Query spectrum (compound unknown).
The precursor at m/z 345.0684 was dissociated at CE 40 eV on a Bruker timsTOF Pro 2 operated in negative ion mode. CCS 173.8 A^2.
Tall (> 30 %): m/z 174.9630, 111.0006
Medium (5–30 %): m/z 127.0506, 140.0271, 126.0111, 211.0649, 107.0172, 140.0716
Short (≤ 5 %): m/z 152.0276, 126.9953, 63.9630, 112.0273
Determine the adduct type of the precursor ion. [M-H]-. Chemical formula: C14H19ClN2O4S. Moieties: amide; sulfone; benzene ring; aryl chloride. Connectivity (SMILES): CNC(=O)C(C)NC(=O)C(C)(C)S(=O)(=O)c1ccc(Cl)cc1.
